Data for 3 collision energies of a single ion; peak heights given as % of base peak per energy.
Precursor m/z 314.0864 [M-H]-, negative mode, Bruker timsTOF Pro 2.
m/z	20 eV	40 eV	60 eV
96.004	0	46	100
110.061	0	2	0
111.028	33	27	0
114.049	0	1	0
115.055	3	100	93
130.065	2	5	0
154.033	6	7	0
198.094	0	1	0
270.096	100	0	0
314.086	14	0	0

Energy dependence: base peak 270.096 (C16H16NOS-) at low CE -> 96.004 (C5H4S-) at high CE.
1. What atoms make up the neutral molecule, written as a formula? C17H17NO3S
2. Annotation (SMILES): CC(C(=O)NC1CC(C(=O)O)c2ccccc21)c1cccs1
